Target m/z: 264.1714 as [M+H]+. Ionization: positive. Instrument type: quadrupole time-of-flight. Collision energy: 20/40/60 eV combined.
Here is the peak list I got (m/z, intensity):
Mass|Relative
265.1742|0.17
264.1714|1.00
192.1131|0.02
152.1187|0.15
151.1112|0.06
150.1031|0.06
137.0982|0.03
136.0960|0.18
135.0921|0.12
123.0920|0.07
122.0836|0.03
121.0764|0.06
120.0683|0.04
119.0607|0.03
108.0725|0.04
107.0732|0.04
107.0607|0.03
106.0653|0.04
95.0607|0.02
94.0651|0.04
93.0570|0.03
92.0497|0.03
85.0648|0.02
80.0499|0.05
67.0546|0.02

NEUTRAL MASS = 263.1634
CANDIDATE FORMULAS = C14H21N3O2 (+2.8 ppm), C12H26NO3P (-3.4 ppm), C11H25N3O2S (-10.0 ppm); 8 CHNOPSFCl formulas within 10 ppm
FORMULA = C14H21N3O2
PRECURSOR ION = C14H22N3O2+
GROUPS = amide, pyridine
SMILES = CN(C)c1cc(CNC(=O)C2CCOCC2)ccn1
NAME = N-{[2-(dimethylamino)pyridin-4-yl]methyl}oxane-4-carboxamide
